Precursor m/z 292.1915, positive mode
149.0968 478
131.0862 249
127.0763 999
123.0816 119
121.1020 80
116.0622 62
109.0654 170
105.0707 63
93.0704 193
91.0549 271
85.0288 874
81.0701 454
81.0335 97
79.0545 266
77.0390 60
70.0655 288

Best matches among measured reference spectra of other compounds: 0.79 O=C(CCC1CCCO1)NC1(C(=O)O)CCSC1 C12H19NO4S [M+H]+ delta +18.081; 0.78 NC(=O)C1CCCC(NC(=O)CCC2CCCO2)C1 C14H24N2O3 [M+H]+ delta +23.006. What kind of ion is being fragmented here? [M+H]+. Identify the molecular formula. C17H25NO3. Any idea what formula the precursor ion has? C17H26NO3+. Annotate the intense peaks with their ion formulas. 149.0968 C10H13O+, 127.0763 C7H11O2+, 85.0288 C4H5O2+, 81.0701 C6H9+, 70.0655 C4H8N+. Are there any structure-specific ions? 70.0655 = pyrrolinium (proline/pyrrolidine immonium). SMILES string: CCc1ccc(C2CCCN2C(=O)CCC2CCCO2)o1. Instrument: Bruker timsTOF Pro 2. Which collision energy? 40 eV. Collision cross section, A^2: 169.8.
